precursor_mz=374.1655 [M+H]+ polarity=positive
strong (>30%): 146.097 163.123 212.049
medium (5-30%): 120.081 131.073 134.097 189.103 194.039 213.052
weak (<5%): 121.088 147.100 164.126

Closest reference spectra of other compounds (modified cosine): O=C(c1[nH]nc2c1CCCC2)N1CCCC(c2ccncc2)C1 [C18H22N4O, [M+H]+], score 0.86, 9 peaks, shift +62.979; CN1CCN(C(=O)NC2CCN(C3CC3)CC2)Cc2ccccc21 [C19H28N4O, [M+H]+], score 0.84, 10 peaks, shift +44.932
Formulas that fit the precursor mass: C18H23N5O2S (+2.6 ppm), C15H19N9O3 (-7.7 ppm), C18H20FN5O3 (+8.6 ppm); 74 CHNOPSFCl formulas within 10 ppm
From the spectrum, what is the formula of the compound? C18H23N5O2S
Give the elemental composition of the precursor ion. C18H24N5O2S+
What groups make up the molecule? aniline nitrogen; urea; benzene ring
Candidate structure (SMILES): CN1CCN(C(=O)Nc2nnc(C3CCOCC3)s2)Cc2ccccc21
Common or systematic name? 1-methyl-N-[5-(oxan-4-yl)-1,3,4-thiadiazol-2-yl]-2,3,4,5-tetrahydro-1H-1,4-benzodiazepine-4-carboxamide
Instrument: Bruker timsTOF Pro 2
Which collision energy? 40 eV
Collision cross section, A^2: 190.2
